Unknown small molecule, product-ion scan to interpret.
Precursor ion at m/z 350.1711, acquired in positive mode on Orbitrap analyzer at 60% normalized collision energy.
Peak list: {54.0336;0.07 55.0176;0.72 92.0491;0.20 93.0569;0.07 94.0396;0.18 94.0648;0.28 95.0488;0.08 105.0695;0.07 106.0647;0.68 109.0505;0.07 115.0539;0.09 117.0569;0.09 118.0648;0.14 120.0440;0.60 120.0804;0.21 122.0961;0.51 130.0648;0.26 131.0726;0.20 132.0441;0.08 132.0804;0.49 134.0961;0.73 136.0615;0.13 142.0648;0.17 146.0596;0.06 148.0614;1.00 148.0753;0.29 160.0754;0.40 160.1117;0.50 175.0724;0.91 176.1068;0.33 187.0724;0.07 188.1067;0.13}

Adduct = [M+H]+
Formula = C18H19N7O
Smiles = CCN(C(=O)C1CN(c2cc(-n3cncn3)ncn2)C1)c1ccccc1
